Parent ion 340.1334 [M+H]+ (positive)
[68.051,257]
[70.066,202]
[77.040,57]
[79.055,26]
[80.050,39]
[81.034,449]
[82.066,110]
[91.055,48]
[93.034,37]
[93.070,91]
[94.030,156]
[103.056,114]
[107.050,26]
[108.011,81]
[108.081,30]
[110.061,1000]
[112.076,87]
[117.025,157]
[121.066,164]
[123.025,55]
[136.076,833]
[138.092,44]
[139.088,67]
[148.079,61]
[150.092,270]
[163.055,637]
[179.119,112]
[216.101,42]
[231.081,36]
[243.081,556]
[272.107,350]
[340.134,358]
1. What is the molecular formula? C15H21N3O4S
2. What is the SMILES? Cc1noc(C)c1CN(C)S(=O)(=O)N1CCCC1c1ccco1
3. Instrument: Bruker timsTOF Pro 2
4. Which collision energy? 20/40/60 eV combined
5. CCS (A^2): 165.4
